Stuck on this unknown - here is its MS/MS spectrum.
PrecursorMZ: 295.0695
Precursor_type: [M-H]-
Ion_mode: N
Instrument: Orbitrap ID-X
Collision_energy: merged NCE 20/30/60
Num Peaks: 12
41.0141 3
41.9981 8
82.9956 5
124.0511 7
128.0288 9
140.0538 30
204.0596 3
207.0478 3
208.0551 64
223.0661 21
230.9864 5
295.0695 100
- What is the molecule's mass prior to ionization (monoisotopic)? 296.0766
- Proposed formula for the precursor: C12H15N4OS2-
- Give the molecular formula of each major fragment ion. 140.0538 C7H10NS-, 128.0288 C4H6N3S-, 82.9956 C4H3S-, 41.9981 CNO-, 41.0141 CHN2-
- What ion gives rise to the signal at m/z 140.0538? C7H10NS-
- If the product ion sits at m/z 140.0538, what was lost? C5H5N3OS
- Peaks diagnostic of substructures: 41.9981 = cyanate
- what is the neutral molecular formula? C12H16N4OS2
- IHD? 7
- Groups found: urea, thiophene
- Assigned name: 3-(5-ethyl-1,3,4-thiadiazol-2-yl)-1-methyl-1-[1-(thiophen-2-yl)ethyl]urea
- Structure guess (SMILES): CCc1nnc(NC(=O)N(C)C(C)c2cccs2)s1
